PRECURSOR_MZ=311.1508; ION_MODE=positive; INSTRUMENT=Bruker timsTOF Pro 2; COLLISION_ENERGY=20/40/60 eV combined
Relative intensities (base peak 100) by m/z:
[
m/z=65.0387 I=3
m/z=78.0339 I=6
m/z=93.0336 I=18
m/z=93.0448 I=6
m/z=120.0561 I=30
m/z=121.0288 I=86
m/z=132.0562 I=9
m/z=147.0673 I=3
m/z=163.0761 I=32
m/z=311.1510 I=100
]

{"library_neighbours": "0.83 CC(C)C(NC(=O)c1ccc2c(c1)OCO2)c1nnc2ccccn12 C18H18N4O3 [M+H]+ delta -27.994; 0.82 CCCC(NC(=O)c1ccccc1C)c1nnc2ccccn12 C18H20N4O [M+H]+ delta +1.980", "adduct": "[M+H]+", "formula": "C17H18N4O2", "precursor_ion": "C17H19N4O2+", "smiles": "CCCOc1ccc(C(=O)NCc2nnc3ccccn23)cc1"}
